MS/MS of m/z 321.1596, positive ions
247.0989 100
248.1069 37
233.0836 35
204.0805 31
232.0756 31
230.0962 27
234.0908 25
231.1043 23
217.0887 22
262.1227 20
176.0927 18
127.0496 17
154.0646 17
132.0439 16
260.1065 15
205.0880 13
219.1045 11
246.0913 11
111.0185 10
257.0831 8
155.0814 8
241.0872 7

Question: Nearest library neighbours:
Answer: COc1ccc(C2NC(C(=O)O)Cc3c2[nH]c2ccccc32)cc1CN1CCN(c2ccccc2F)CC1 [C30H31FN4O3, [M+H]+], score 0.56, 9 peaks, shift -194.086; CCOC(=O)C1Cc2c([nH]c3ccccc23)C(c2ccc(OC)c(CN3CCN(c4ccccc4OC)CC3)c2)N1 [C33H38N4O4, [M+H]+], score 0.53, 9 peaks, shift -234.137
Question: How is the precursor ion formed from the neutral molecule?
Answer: [M+H]+
Question: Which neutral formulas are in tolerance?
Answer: C20H20N2O2 (-0.5 ppm), C13H20N8S (-2.6 ppm), C15H20F4N2O (+3.6 ppm), C8H23F2N6O3P (-4.4 ppm), C9H23ClF2N6O2 (-4.9 ppm); 19 CHNOPSFCl formulas within 5 ppm
Question: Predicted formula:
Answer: C20H20N2O2
Question: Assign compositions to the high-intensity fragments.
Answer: 248.1069 C17H14NO+, 247.0989 C17H13NO+, 233.0836 C16H11NO+, 232.0756 C16H10NO+, 204.0805 C15H10N+
Question: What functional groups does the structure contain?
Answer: lactam; methoxy; benzene ring; indole
Question: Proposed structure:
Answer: COc1cccc(-c2[nH]c3ccccc3c2C2CCC(=O)N2C)c1
Question: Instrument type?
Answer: Orbitrap ID-X
Question: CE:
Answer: NCE 60
